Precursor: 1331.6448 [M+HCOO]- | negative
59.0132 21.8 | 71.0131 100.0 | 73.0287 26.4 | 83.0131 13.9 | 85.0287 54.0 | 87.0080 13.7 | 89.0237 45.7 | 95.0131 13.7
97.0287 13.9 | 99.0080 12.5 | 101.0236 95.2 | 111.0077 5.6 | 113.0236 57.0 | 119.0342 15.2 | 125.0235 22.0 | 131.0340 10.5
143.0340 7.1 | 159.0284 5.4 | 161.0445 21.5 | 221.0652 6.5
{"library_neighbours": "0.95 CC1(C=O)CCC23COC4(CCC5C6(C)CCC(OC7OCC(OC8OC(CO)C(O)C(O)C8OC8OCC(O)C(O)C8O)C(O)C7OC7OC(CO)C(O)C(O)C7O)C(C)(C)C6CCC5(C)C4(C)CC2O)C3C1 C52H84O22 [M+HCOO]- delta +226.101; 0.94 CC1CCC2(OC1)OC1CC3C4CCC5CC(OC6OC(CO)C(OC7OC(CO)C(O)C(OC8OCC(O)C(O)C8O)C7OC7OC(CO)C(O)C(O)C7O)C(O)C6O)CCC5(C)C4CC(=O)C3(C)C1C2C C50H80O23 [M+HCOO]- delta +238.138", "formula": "C60H102O29", "precursor_ion": "C61H103O31-", "fragments": "113.0236 C5H5O3-, 101.0236 C4H5O3-, 71.0131 C3H3O2-", "smiles": "CC(CCC(OC1OC(COC2OC(CO)C(O)C(O)C2O)C(O)C(O)C1OC1OC(CO)C(O)C(O)C1O)C(C)(C)O)C1CCC2(C)C3CC=C4C(CCC(OC5OC(CO)C(OC6OC(CO)C(O)C(O)C6O)C(O)C5O)C4(C)C)C3(C)C(O)CC12C", "name": "Isomogroside V", "instrument": "Orbitrap ID-X", "collision_energy": "merged NCE 15/20/60"}
